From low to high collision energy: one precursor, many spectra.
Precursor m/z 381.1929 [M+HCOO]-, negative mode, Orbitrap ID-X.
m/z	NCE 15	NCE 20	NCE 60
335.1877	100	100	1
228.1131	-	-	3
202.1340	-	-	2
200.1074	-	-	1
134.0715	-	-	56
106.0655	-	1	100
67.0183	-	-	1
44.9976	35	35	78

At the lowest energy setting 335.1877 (C20H23N4O-) is the base peak; at the highest, 106.0655 (C7H8N-) is.
{"fragments": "335.1877 C20H23N4O-, 134.0715 C7H8N3-, 106.0655 C7H8N-", "formula": "C20H24N4O", "smiles": "Cc1cccc(NC(=O)C2CCN(c3ccc(C4CC4)nn3)CC2)c1", "name": "1-(6-cyclopropylpyridazin-3-yl)-N-(3-methylphenyl)piperidine-4-carboxamide"}
